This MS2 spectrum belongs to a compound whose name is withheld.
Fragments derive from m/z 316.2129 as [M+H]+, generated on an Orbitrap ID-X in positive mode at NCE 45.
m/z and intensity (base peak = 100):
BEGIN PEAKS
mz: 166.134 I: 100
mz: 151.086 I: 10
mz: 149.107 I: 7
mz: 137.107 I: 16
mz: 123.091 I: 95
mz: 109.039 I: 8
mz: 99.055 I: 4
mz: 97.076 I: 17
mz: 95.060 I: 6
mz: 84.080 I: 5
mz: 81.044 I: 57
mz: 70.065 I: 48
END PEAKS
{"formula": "C17H25N5O", "smiles": "CC(C)n1ccc(CC(=O)N2CCCC(c3ccnn3C)C2)n1"}
